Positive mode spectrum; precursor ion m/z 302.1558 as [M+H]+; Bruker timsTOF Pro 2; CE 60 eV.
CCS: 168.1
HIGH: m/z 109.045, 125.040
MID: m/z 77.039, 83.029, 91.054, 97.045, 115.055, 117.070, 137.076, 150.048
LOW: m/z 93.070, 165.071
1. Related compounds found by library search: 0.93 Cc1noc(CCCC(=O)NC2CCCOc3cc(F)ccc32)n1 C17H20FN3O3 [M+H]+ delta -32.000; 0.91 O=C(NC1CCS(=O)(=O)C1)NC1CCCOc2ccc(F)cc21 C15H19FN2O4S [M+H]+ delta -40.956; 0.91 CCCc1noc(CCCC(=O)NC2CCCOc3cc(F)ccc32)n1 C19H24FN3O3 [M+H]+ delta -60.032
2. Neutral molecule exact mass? 301.1478
3. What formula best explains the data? C18H20FNO2
4. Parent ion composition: C18H21FNO2+
5. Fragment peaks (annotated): 125.040 C7H6FO+, 115.055 C9H7+, 109.045 C7H6F+, 97.045 C6H6F+, 77.039 C6H5+
6. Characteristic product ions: 109.045 = fluorobenzyl; 91.054 = benzyl/tropylium; 77.039 = phenyl
7. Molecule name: (2-{[(8-fluoro-2,3,4,5-tetrahydro-1-benzoxepin-5-yl)amino]methyl}phenyl)methanol
8. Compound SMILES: OCc1ccccc1CNC1CCCOc2cc(F)ccc21
